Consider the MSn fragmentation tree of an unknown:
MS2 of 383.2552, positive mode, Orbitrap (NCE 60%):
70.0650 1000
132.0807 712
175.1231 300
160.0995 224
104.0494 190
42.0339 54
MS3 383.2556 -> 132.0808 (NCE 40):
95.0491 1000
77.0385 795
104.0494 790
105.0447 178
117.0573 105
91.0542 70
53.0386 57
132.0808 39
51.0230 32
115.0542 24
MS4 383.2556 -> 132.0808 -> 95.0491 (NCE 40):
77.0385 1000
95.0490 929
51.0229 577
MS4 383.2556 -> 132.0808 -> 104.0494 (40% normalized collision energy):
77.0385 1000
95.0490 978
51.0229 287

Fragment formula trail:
C21H31N6O+ -(C12H21N5O)-> C9H10N+ -(C2H4)-> C7H6N+
1. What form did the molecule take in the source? [M+H]+
2. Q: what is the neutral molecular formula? C21H30N6O
3. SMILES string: Cn1nccc1C1CN(C(=O)CCN2CCN(c3ccccc3)CC2)CC1N
